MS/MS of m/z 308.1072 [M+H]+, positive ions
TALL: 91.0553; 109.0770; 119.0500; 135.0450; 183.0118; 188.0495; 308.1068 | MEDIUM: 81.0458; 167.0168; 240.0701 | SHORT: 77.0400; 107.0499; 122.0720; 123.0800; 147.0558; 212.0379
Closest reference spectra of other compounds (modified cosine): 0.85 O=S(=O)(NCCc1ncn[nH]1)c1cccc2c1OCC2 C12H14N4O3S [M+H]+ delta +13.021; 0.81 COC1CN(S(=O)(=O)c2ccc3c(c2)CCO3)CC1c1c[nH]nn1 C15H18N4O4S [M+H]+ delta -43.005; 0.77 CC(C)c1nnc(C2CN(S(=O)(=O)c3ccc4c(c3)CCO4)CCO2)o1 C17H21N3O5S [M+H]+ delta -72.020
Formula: C14H17N3O3S
Formula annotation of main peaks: 183.0118 C8H7O3S+; 167.0168 C8H7O2S+; 119.0500 C8H7O+; 109.0770 C6H9N2+; 91.0553 C7H7+
SMILES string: O=S(=O)(NCCCn1cccn1)c1ccc2c(c1)CCO2
Which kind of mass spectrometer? Bruker timsTOF Pro 2
Energy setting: 20/40/60 eV combined
CCS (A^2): 169.1
